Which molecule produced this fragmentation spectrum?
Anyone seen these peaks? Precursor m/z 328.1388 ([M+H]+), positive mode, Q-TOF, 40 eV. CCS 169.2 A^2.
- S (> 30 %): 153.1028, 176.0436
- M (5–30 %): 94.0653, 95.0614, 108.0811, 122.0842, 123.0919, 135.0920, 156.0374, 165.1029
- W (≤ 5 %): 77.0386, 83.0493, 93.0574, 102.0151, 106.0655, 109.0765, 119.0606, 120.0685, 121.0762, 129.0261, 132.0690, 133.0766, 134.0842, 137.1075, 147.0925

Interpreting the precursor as [M+H]+ gives M = 328.1388 - 1.0073, i.e. 327.1315 Da.
Of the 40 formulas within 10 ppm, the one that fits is C14H16F3N5O (+2.5 ppm, RDBE 8).
Here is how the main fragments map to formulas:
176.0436 C6H5F3N3+, loss of C8H12N2O
165.1029 C9H13N2O+, loss of C5H4F3N3
153.1028 C8H13N2O+, loss of C6H4F3N3
135.0920 C8H11N2+, loss of C6H6F3N3O
129.0261 C5H3F2N2+, loss of C9H14FN3O
123.0919 C7H11N2+, loss of C7H6F3N3O
These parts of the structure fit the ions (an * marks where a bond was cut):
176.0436 *CNc1nccc(C(F)(F)F)n1
165.1029 *CC1CCOC1c1cnn(C)c1
153.1028 *C1CCOC1c1cnn(C)c1
The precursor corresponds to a C14H16F3N5O species with structure Cn1cc(C2OCCC2CNc2nccc(C(F)(F)F)n2)cn1.
